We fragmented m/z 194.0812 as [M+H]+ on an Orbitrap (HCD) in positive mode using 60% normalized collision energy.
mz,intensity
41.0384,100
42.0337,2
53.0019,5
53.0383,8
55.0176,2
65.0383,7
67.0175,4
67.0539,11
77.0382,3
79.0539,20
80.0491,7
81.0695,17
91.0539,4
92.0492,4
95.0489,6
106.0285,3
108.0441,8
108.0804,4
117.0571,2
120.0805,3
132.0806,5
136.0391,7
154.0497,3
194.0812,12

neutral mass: 193.0739
formula: C10H11NO3
rdbe: 6
smiles: n1(C2CC2)cc(C(=O)O)c(=O)cc1C
